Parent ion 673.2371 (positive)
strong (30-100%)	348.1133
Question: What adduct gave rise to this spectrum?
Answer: [2M+Na]+
Question: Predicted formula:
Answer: C15H17F2N3O3
Question: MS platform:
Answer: Bruker timsTOF Pro 2
Question: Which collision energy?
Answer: 40 eV
Question: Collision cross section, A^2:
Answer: 231.7
